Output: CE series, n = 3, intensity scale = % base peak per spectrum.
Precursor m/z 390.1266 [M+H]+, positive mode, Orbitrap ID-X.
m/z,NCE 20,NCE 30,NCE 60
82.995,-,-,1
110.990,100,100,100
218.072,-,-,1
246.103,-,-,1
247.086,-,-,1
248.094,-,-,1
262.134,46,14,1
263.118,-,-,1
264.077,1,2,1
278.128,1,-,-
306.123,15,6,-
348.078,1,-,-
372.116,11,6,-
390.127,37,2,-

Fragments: 372.116 C22H18N3OS+; 306.123 C18H16N3O2+; 262.134 C17H16N3+; 110.990 C5H3OS+
Formula: C22H19N3O2S
Class: Benzenoids > Benzene and substituted derivatives > Anilides
Smiles: CC(C)c1ccc(NC(=O)c2cccs2)c(-c2nc3ccccc3[nH]c2=O)c1
